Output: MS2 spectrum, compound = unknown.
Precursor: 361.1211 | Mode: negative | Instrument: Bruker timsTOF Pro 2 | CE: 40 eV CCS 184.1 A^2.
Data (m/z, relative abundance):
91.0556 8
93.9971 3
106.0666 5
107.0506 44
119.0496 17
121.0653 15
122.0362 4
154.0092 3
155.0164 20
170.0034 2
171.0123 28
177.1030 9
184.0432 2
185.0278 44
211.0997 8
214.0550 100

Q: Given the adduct [M-H]-, what is the neutral mass? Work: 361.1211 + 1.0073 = 362.1284 Da.
Mass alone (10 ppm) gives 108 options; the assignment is C18H22N2O4S, error -4.6 ppm, RDBE 9.
Subformula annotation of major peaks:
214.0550 C9H12NO3S-, loss of C9H9NO
185.0278 C8H9O3S-, loss of C10H12N2O
177.1030 C10H13N2O-, loss of C8H8O3S
171.0123 C7H7O3S-, loss of C11H14N2O
155.0164 C7H7O2S-, loss of C11H14N2O2
121.0653 C8H9O-, loss of C10H12N2O3S
119.0496 C8H7O-, loss of C10H14N2O3S
107.0506 C7H7O-, loss of C11H14N2O3S
91.0556 C7H7-, loss of C11H14N2O4S
Identity: 2-(N-methyl-2-methoxy-5-methylbenzenesulfonamido)-N-(4-methylphenyl)acetamide, C18H22N2O4S, structure N(C)(CC(=O)Nc1ccc(C)cc1)S(=O)(=O)c1cc(C)ccc1OC.
